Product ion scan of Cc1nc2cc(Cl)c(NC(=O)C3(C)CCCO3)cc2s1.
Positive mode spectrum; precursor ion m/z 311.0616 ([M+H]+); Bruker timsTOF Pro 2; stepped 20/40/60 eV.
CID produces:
[85.0654,0.047],
[163.0328,0.065],
[164.0405,0.294],
[191.0277,0.081],
[199.0092,0.447],
[224.9887,0.084],
[275.0852,0.057],
[311.0624,1.000]
Ion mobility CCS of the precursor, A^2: 239.7
